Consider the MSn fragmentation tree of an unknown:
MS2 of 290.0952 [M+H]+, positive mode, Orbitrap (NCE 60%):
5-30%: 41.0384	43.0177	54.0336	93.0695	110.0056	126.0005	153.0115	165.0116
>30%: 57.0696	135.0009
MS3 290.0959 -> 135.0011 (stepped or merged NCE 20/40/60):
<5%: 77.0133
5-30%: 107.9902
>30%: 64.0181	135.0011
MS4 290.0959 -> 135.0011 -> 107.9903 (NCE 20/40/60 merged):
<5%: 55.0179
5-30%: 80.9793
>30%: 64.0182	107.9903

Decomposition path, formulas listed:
C14H16N3O2S+ -(C8H13NO2)-> C6H3N2S+ -(CHN)-> C5H2NS+
1. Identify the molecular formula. C14H15N3O2S
2. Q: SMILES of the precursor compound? CC(C)(C)c1cc(Cn2cnc3sccc3c2=O)no1
